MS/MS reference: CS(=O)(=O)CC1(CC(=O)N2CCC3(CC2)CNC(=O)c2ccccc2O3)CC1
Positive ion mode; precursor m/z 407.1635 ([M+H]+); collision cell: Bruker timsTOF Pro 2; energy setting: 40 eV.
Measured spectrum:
327.171 24 "C19H23N2O3+"; 233.129 42 "C13H17N2O2+"; 204.103 24 "C12H14NO2+";
147.048 39 "C6H11O2S+"; 139.087 29 "C7H11N2O+"; 121.029 48 "C7H5O2+";
113.108 29 "C6H13N2+"; 96.081 100 "C6H10N+"
